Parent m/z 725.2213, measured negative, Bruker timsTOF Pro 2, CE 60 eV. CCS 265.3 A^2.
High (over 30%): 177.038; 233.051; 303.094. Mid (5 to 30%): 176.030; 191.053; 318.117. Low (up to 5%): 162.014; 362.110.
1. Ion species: [2M-H]-
2. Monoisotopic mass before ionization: 363.1140
3. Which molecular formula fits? C18H21NO5S
4. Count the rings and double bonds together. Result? 9
5. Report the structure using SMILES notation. c1c(OC)ccc2sc(C(=O)N(CC(=O)O)C3CCOCC3)c(C)c12
6. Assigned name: 2-[1-(5-methoxy-3-methyl-1-benzothiophen-2-yl)-N-(oxan-4-yl)formamido]acetic acid
